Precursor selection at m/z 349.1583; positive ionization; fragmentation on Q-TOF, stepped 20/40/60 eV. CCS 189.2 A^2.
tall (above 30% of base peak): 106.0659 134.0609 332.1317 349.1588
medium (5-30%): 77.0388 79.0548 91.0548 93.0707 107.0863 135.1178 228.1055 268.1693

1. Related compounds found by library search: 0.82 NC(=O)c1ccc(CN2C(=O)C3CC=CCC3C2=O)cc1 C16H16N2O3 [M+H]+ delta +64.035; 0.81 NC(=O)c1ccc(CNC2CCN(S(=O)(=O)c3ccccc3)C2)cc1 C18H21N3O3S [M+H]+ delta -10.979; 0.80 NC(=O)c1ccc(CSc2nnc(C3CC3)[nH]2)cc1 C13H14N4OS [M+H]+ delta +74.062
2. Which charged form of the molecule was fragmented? [M+H]+
3. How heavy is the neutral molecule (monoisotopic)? 348.1508
4. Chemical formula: C18H24N2O3S
5. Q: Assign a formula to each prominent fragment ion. 332.1317 C18H22NO3S+, 135.1178 C10H15+, 134.0609 C8H8NO+, 107.0863 C8H11+, 106.0659 C7H8N+, 93.0707 C7H9+, 91.0548 C7H7+, 77.0388 C6H5+
6. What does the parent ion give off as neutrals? H3N (ammonia) to 332.1317
7. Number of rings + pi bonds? 8
8. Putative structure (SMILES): CC1(C)C2CCC13CS(=O)(=O)N(Cc1ccc(C(N)=O)cc1)C3C2
